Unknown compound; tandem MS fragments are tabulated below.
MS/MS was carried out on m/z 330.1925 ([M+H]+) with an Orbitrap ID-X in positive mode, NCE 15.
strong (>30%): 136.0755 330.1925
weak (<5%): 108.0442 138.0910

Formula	C17H23N5O2
Smiles	CCOc1ccc(CN2CCC(NC(=O)c3ccnn3C)C2)cn1
